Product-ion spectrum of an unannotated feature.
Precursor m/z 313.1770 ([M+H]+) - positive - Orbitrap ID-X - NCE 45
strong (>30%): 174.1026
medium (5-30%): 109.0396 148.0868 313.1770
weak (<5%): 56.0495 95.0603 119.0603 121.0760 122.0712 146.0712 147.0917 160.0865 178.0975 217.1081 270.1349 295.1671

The [M+H]+ assignment implies a neutral mass of 313.1770 - 1.0073 = 312.1697 Da.
Q: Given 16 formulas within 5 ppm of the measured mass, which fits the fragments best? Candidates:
C16H20N6O -0.4 ppm, 100%
C8H22ClFN10 -1.4 ppm, 84%
C13H21FN6O2 -4.1 ppm, 99%
Top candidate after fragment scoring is C16H20N6O at -0.4 ppm with RDBE 10.
Fragment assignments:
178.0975 C9H12N3O+, loss of C7H9N3
174.1026 C10H12N3+, loss of C6H9N3O
148.0868 C8H10N3+, loss of C8H11N3O
146.0712 C8H8N3+, loss of C8H13N3O
122.0712 C6H8N3+, loss of C10H13N3O
109.0396 C5H5N2O+, loss of C11H16N4
95.0603 C5H7N2+, loss of C11H14N4O
Assign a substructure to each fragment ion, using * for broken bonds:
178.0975 *CC(C*)N(C)C(=O)c1ccnn1C
174.1026 *C1CN(c2cc3c(nn2)CCC3)C1
109.0396 *C(=O)c1ccnn1C
Final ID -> c1c(N2CC(N(C)C(=O)c3ccnn3C)C2)nnc2c1CCC2 | C16H20N6O
